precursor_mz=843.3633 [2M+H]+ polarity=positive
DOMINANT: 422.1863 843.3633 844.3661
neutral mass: 421.1784
formula: C19H27N5O4S
instrument: Bruker timsTOF Pro 2
collision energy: 20 eV
ccs: 272.1
